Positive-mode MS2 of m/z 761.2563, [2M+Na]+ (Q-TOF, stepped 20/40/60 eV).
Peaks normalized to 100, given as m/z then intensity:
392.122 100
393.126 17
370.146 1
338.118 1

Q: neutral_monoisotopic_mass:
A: 369.1325
Q: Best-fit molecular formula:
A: C19H19N3O5
Q: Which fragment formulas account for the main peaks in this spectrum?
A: 392.122 C19H19N3NaO5+
